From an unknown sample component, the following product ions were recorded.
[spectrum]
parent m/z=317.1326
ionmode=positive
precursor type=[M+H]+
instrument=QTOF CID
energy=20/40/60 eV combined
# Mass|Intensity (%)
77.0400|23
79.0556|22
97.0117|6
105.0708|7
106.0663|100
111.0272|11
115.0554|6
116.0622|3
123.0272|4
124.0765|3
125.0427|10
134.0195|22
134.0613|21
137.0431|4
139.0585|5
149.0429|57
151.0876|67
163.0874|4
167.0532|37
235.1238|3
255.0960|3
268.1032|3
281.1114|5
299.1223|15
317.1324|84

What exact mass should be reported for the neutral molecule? 316.1245. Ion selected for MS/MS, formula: C17H21N2O2S+. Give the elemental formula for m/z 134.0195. C8H6S+. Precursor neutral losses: H2O (water) to 299.1223. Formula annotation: C17H20N2O2S. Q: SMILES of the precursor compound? Cc1ccc(C(=O)NCC2(C)OCCc3sccc32)nc1C.
